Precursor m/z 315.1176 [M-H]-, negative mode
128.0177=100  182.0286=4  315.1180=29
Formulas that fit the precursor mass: C17H20N2O2S (+1.0 ppm), C14H24ClF3S (+3.0 ppm), C9H24N4O4S2 (+3.1 ppm), C13H20N2O7 (-6.9 ppm), C12H26FO4PS (-7.8 ppm); 51 CHNOPSFCl formulas within 10 ppm. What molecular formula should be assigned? C17H20N2O2S. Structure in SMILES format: Cc1sc(=O)n(CCC(=O)Nc2ccc3c(c2)CCC3)c1C. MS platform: Bruker timsTOF Pro 2. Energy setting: 20 eV. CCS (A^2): 181.1.
